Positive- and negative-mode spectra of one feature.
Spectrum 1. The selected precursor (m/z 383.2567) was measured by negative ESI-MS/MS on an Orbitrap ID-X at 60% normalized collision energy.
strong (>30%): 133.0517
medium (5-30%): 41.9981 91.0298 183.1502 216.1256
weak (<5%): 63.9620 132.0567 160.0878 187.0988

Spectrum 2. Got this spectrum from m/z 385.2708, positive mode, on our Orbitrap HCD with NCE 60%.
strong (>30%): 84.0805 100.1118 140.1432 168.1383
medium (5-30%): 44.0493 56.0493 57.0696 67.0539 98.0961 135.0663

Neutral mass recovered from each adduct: 384.2640 from 383.2567 as [M-H]-; 384.2635 from 385.2708 as [M+H]+.
Formula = C21H32N6O
Fragments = from the [M-H]- precursor, 216.1256 C11H14N5-, 183.1502 C10H19N2O-, 133.0517 C6H5N4-, 41.9981 CNO-
Smiles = CC(C)CN1CCCC(C(=O)NCC(Nc2ncnn3cccc23)C2CC2)C1
Name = N-[2-cyclopropyl-2-({pyrrolo[2,1-f][1,2,4]triazin-4-yl}amino)ethyl]-1-(2-methylpropyl)piperidine-3-carboxamide
